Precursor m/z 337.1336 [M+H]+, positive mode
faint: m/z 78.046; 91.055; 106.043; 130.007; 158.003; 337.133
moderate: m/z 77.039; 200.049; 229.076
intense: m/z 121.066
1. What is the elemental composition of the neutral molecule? C15H20N4O3S
2. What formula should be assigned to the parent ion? C15H21N4O3S+
3. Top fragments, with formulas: 229.076 C8H13N4O2S+; 121.066 C8H9O+; 77.039 C6H5+
4. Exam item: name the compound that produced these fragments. N-[(4-methoxyphenyl)methyl]-2-[(5-oxo-4-propyl-4,5-dihydro-1H-1,2,4-triazol-3-yl)sulfanyl]acetamide
5. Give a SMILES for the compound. CCCn1c(SCC(=O)NCc2ccc(OC)cc2)n[nH]c1=O
6. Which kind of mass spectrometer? Bruker timsTOF Pro 2
7. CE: stepped 20/40/60 eV
8. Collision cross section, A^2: 186.4
